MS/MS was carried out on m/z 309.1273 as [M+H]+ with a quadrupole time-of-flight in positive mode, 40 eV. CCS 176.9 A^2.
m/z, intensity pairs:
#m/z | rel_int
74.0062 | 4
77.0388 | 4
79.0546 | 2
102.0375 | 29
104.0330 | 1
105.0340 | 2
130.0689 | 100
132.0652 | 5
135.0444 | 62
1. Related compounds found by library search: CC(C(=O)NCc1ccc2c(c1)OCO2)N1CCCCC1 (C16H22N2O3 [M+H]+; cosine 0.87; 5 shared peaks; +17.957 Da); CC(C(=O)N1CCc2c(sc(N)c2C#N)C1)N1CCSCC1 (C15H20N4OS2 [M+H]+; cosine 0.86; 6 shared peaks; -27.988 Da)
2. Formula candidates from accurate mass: C15H20N2O3S (+1.8 ppm), C13H25O4PS (-3.5 ppm), C12H18F2N2O5 (+5.3 ppm); 42 CHNOPSFCl formulas within 10 ppm
3. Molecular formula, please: C15H20N2O3S
4. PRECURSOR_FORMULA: C15H21N2O3S+
5. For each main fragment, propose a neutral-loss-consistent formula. 135.0444 C8H7O2+; 130.0689 C6H12NS+; 102.0375 C4H8NS+; 77.0388 C6H5+; 74.0062 C2H4NS+
6. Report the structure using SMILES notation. CC(C(=O)NCc1ccc2c(c1)OCO2)N1CCSCC1
